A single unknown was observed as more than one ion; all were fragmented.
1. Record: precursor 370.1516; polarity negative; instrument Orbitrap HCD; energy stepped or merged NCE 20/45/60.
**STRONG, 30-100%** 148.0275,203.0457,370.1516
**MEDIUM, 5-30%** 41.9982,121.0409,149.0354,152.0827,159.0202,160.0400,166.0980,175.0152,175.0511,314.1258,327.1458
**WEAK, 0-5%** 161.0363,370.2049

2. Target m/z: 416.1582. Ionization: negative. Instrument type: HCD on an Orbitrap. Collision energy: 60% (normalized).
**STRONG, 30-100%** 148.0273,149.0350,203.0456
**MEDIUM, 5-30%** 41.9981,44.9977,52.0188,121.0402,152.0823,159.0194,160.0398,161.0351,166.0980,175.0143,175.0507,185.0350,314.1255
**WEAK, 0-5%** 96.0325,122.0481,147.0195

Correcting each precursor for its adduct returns 371.1589 from 370.1516 as [M-H]-, 371.1600 from 416.1582 as [M+HCOO]-.
FORMULA	C18H21N5O4
FRAGMENTS	from the [M+HCOO]- precursor, 203.0456 C10H7N2O3-; 175.0507 C9H7N2O2-; 160.0398 C9H6NO2-; 149.0350 C7H5N2O2-; 41.9981 CNO-
SMILES	Cc1noc(C2CCN(C(=O)Nc3ccc4c(c3)NC(=O)C(C)O4)CC2)n1
